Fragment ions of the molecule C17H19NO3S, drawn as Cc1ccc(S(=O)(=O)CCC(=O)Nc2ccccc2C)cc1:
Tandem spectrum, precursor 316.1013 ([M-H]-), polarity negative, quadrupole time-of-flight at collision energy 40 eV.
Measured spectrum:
         mz  Relative %         ion
    63.9629          16        O2S-
    91.0556          41       C7H7-
   107.0500           5
   155.0173         100    C7H7O2S-
CCS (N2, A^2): 166.8
